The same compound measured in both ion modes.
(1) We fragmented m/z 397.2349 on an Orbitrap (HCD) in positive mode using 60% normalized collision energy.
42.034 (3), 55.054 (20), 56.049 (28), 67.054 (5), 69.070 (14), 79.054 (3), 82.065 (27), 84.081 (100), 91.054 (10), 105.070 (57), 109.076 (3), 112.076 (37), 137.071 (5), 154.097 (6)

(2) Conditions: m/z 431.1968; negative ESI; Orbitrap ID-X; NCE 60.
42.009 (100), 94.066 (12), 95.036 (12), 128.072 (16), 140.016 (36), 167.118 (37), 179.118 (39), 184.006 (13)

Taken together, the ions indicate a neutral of 396.2276 from 397.2349 as [M+H]+, 396.2274 from 431.1968 as [M+Cl]-.
1. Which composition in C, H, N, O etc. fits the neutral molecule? C21H28N6O2
2. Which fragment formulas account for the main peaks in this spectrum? from the [M+Cl]- precursor, 179.118 C10H15N2O-; 167.118 C9H15N2O-; 95.036 C3H3N4-; 94.066 C6H8N-
3. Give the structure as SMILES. O=C(NC1CCN(C(=O)CCc2ccccc2)CC1)C1CCc2nnnn2CC1
